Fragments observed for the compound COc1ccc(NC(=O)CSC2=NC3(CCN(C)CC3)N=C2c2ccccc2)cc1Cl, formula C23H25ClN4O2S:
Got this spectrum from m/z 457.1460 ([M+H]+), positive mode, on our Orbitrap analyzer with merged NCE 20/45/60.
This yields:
58.0648 25 C3H8N+
70.0647 47 C4H8N+
96.0803 24 C6H10N+
162.0368 33
183.0913 43
184.0991 60
199.1226 22
215.0633 44 C12H11N2S+
216.0712 25 C12H12N2S+
226.1335 23 C14H16N3+
257.0737 35 C14H13N2OS+
457.1455 100 C23H26ClN4O2S+
